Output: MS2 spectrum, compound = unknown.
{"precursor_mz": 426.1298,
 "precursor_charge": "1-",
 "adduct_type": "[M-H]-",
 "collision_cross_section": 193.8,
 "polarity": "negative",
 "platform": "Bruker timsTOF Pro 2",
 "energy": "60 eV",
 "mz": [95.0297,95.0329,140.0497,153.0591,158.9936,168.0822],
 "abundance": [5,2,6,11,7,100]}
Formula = C22H22FN3O3S
Smiles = CN(CC(=O)N1CC=C(c2c[nH]c3ccccc23)CC1)S(=O)(=O)c1ccc(F)cc1
